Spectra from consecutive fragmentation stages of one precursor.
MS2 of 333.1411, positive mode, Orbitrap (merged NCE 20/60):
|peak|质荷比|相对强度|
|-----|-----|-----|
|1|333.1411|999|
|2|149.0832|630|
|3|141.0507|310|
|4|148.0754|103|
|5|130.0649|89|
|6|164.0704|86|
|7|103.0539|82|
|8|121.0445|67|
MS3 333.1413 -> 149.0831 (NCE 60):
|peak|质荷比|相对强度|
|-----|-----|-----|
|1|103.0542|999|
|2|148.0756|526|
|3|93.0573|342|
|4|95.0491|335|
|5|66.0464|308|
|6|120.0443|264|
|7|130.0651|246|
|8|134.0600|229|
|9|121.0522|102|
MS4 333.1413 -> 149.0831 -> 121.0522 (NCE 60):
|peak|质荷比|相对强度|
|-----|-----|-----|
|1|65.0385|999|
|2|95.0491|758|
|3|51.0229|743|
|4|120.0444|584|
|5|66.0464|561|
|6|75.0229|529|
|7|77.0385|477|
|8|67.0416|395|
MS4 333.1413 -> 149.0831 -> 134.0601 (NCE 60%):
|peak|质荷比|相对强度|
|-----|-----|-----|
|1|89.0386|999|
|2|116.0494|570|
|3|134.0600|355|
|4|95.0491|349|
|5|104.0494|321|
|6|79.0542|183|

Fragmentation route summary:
C18H19F2N2O2+ -(C9H8F2NO)-> C9H11NO+ -(C2H4)-> C7H7NO+
C18H19F2N2O2+ -(C9H8F2NO)-> C9H11NO+ -(CH3)-> C8H8NO+
Give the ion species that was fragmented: [M+H]+. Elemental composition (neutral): C18H18F2N2O2. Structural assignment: O=C(NCCc1cccc(F)c1F)c1cc(=O)[nH]c2c1CCCC2.
